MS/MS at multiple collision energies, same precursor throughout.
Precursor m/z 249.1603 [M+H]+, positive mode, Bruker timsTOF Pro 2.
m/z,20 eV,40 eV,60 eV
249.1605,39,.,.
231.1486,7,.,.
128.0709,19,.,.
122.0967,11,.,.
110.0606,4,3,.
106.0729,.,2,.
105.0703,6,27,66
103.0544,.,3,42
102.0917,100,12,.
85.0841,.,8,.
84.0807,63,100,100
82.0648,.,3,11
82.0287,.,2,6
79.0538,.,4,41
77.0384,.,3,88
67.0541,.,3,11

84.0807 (C5H10N+) becomes the base peak at high energy, while 102.0917 (C5H12NO+) holds that role at low energy.
MolecularFormula:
C14H20N2O2
Canonical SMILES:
O=C(NCCc1ccccc1)N1CCCC(O)C1
